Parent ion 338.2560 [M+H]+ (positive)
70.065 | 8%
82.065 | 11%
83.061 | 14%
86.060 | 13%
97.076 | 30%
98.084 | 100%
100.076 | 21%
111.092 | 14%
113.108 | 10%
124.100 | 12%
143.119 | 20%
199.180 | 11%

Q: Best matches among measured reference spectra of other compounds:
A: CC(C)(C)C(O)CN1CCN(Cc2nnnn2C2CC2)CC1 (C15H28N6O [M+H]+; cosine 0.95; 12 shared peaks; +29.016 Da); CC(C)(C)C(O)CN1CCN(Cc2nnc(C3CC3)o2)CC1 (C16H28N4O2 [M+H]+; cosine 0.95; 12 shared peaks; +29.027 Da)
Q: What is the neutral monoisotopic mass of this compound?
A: 337.2478
Q: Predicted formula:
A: C17H31N5O2
Q: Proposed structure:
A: c1(C)cc(NC(=O)CN2CCN(CC(O)C(C)(C)C)CC2)n(C)n1
Q: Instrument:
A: Bruker timsTOF Pro 2
Q: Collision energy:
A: 60 eV
Q: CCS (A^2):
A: 192.6
